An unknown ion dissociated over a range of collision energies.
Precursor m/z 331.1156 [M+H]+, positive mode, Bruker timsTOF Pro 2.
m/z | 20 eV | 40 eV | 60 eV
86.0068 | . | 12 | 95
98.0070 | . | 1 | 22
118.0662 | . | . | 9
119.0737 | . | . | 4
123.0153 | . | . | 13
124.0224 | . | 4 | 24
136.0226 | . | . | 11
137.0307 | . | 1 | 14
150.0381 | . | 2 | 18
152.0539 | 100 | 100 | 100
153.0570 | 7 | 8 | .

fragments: 152.0539 C8H10NS+, 150.0381 C8H8NS+, 137.0307 C7H7NS+, 136.0226 C7H6NS+, 124.0224 C6H6NS+, 123.0153 C6H5NS+, 98.0070 C4H4NS+, 86.0068 C3H4NS+
formula: C14H22N2O3S2
smiles: COCC1(S(=O)(=O)NC2(c3nccs3)CCCC2)CC1C
